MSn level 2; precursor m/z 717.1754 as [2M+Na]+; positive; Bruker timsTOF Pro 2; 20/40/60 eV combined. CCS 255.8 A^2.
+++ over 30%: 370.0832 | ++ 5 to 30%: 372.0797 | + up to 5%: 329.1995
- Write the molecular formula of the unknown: C18H18ClNO4
